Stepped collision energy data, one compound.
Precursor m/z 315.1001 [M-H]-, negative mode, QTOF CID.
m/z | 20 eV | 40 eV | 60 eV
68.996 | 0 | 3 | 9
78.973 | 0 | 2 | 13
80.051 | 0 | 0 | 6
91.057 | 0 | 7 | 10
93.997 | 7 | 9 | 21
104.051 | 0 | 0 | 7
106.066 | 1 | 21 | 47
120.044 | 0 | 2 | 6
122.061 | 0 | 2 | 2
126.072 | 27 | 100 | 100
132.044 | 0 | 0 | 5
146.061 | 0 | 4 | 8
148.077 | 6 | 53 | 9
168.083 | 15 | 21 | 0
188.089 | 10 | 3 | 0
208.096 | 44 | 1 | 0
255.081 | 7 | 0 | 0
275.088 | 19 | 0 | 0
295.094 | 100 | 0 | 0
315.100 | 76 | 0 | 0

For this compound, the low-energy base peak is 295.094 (C11H17F2N2O3S-) and the high-energy base peak is 126.072 (C7H9FN-).
formula: C11H19F3N2O3S
smiles: CC1C(C(F)(F)F)CCCN1C(=O)CCNS(C)(=O)=O
